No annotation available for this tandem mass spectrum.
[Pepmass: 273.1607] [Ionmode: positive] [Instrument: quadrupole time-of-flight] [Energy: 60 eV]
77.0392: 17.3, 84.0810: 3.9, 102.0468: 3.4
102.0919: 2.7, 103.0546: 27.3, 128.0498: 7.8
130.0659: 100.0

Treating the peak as [M+H]+ leaves a neutral of 273.1607 - 1.0073 = 272.1534 Da.
The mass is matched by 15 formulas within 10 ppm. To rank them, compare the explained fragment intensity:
C16H20N2O2 +3.5 ppm, 100%
C7H22FN6O2P +3.1 ppm, 87%
C9H17FN8O +9.1 ppm, 34%
C9H20N8S +1.0 ppm, 32%
C11H18F2N6 -9.8 ppm, 32%
Fragment-based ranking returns C16H20N2O2; error = +3.5 ppm, RDBE = 8.
Proposed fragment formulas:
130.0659 C9H8N+, loss of C7H13NO2
128.0498 C9H6N+, loss of C7H15NO2
84.0810 C5H10N+, loss of C11H11NO2
77.0392 C6H5+, loss of C10H16N2O2; phenyl
Pieces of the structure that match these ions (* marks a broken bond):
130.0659 *Cn1ccc2ccccc21
128.0498 *Cn1ccc2ccccc21
84.0810 *CC1CCCN1*
These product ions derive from O=C(CCn1ccc2ccccc21)N1CCCC1CO, molecular formula C16H20N2O2.
